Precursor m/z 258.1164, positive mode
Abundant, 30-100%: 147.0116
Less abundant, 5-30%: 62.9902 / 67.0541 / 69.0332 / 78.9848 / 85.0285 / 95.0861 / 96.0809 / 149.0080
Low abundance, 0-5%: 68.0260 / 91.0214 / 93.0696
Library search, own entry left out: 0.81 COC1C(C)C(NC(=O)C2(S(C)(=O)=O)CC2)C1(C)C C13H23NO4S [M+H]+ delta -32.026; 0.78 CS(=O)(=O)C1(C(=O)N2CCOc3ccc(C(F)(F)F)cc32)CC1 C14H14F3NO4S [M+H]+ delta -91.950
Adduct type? [M+H-CH3OH]+
Give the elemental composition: C13H23NO4S
Calculate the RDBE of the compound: 3
Putative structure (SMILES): COC1CCN(C(=O)C2(S(C)(=O)=O)CC2)CC1(C)C
Instrument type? Bruker timsTOF Pro 2
Which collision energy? 40 eV
CCS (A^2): 154.8
